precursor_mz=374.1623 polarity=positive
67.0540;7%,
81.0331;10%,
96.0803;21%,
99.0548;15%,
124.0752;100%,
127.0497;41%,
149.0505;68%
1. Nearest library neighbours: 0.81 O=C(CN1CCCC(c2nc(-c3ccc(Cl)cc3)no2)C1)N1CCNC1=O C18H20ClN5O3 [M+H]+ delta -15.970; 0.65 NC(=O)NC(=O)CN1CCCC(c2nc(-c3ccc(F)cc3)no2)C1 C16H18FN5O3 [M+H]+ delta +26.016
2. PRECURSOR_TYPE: [M+H]+
3. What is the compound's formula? C18H20FN5O3
4. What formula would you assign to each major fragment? 149.0505 C8H6FN2+, 127.0497 C5H7N2O2+, 124.0752 C7H10NO+
5. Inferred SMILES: N1(CC(=O)N2CCNC2=O)CCCC(c2nc(-c3ccc(F)cc3)no2)C1
6. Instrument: Orbitrap ID-X
7. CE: NCE 60%
